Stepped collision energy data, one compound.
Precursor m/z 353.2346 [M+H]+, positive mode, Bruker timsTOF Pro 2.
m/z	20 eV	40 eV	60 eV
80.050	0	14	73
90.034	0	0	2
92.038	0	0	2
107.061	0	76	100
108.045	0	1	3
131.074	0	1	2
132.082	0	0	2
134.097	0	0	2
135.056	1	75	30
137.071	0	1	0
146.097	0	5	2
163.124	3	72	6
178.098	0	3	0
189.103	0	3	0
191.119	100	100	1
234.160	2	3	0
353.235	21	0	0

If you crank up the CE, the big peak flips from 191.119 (C11H15N2O+) to 107.061 (C6H7N2+).
What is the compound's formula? C21H28N4O. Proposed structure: CC(C)Cn1ncc(C(=O)N2CCN(C)c3ccccc3C2)c1C1CC1.
